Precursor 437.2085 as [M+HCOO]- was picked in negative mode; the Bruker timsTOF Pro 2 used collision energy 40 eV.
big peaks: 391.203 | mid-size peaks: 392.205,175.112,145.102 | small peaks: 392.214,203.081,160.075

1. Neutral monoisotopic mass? 392.2100
2. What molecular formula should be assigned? C24H28N2O3
3. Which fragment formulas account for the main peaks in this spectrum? 391.203 C24H27N2O3-, 175.112 C12H15O-, 145.102 C11H13-
4. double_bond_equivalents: 12
5. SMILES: Cc1ccccc1C1(CNC(=O)c2ccc3c(c2)CCC(=O)N3C)CCOCC1
6. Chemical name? 1-methyl-N-{[4-(2-methylphenyl)oxan-4-yl]methyl}-2-oxo-1,2,3,4-tetrahydroquinoline-6-carboxamide
